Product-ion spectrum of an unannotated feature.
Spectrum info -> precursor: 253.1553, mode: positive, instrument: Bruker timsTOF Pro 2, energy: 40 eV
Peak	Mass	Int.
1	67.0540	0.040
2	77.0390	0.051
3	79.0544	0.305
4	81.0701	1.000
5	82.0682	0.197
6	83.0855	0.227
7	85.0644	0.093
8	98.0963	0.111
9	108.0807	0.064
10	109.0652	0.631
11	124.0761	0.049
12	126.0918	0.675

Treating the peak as [M+H-NH3]+ leaves a neutral of 253.1553 + 16.0193 = 269.1746 Da.
Of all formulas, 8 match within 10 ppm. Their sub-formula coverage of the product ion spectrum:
C13H23N3O3 +2.3 ppm, 85%
C11H25F2N3S +3.1 ppm, 36%
C7H24N7O2P +6.2 ppm, 55%
C11H20FN7 -6.9 ppm, 48%
C13H23F4N -7.8 ppm, 36%
Fragment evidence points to C13H23N3O3; deviation +2.3 ppm, 4 rings plus double bonds.
Assigned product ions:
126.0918 C7H12NO+, loss of C6H9NO2
109.0652 C7H9O+, loss of C6H12N2O2
83.0855 C6H11+, loss of C7H10N2O3
81.0701 C6H9+, loss of C7H12N2O3
79.0544 C6H7+, loss of C7H14N2O3
Structure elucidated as NC(=O)C1CCCCC1NC(=O)NCC1CCCO1; its formula is C13H23N3O3.
